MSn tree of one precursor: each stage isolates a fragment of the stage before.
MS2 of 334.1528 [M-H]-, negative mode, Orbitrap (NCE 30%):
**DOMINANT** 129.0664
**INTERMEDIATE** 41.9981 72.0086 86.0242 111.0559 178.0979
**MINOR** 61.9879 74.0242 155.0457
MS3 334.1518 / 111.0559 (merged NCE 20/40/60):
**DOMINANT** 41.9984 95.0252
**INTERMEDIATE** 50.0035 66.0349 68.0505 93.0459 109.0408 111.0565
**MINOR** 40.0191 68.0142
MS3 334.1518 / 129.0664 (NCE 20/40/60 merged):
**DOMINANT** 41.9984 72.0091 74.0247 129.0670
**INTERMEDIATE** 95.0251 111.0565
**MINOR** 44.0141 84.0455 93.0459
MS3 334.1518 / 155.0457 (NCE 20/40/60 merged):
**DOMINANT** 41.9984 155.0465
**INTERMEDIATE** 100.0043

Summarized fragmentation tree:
C15H20N5O4-, minus C10H13N3O3 gives C5H7N2O-
C15H20N5O4-, minus C10H11N3O2 gives C5H9N2O2-
C15H20N5O4-, minus C9H13N3O gives C6H7N2O3-
Question: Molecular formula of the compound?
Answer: C15H21N5O4
Question: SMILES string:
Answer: c1cc(N2CCOCC2)ncc1NC(=O)N1CCOC(C(N)=O)C1
Question: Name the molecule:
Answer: N4-[6-(morpholin-4-yl)pyridin-3-yl]morpholine-2,4-dicarboxamide
